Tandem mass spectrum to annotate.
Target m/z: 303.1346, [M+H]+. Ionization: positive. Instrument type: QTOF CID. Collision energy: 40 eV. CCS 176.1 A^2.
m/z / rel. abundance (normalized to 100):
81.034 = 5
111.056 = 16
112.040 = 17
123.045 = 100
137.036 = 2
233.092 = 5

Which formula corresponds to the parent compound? C16H18N2O4. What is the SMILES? Cc1cc(C(=O)Nc2ccnc(OC3CCOC3)c2)c(C)o1.
